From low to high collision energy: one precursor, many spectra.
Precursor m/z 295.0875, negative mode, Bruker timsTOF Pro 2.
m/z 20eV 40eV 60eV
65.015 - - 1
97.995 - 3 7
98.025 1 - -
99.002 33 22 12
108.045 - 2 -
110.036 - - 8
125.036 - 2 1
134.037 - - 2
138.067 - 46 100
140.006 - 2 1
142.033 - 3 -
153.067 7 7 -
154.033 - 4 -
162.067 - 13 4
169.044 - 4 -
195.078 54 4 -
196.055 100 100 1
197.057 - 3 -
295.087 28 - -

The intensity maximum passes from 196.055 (C8H10N3OS-) at low energy to 138.067 (C6H8N3O-) at high energy.
{"adduct": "[M-H]-", "formula": "C12H16N4O3S", "smiles": "CC(=O)NCC(=O)N1CCCC1C(=O)Nc1nccs1", "name": "1-(2-acetamidoacetyl)-N-(1,3-thiazol-2-yl)pyrrolidine-2-carboxamide"}
